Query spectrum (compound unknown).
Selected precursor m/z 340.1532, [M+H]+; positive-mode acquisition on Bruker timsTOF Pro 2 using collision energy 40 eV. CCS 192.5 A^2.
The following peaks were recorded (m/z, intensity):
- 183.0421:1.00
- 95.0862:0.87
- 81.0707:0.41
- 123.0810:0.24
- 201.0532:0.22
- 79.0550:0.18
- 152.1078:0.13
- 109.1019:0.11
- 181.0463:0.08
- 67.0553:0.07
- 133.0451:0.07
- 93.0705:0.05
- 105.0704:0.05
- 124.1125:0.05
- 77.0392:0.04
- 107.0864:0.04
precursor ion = C18H21F3NO2+
fragments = 183.0421 C10H6F3+, 133.0451 C9H6F+, 123.0810 C8H11O+, 109.1019 C8H13+, 105.0704 C8H9+, 95.0862 C7H11+, 81.0707 C6H9+, 67.0553 C5H7+
formula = C18H20F3NO2
smiles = O=C(CC1CCCCC1O)NCC#Cc1ccc(C(F)(F)F)cc1
